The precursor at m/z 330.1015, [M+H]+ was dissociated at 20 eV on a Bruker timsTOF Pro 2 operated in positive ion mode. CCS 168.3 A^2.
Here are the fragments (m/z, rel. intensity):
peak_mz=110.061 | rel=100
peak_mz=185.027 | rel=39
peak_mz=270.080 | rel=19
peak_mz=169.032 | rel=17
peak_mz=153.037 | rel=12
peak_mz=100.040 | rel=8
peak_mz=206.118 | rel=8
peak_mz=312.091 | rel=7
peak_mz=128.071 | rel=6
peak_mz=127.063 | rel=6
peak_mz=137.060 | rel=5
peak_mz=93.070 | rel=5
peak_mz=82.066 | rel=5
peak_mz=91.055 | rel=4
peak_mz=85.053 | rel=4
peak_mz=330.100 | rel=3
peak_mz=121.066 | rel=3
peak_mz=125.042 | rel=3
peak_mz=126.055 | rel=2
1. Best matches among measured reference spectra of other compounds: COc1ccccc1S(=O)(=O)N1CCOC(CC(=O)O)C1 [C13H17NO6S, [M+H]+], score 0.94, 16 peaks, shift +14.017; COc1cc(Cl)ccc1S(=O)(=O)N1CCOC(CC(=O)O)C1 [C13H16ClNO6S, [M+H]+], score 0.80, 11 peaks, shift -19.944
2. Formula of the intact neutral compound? C14H19NO6S
3. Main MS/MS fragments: 312.091 C14H18NO5S+, 270.080 C12H16NO4S+, 185.027 C8H9O3S+, 169.032 C8H9O2S+, 128.071 C6H10NO2+, 127.063 C6H9NO2+, 110.061 C6H8NO+, 100.040 C4H6NO2+
4. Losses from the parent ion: H2O (water) to 312.091, C2H4O2 (acetic acid) to 270.080
5. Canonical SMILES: COc1ccc(C)cc1S(=O)(=O)N1CCOC(CC(=O)O)C1
